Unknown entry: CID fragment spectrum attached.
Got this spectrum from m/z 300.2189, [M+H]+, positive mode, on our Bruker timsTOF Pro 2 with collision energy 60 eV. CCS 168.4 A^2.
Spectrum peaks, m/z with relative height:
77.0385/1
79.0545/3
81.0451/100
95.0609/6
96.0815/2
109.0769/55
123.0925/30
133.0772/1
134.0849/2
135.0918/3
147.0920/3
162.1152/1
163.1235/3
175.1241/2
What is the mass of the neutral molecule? 299.2110. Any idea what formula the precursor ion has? C17H26N5+. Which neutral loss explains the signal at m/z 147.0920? C8H15N3. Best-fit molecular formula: C17H25N5. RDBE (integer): 8. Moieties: tertiary amine, pyrrolidine, imidazole, pyrazole. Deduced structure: CCn1nccc1CN1CCCC1c1nc2c([nH]1)CCCC2.
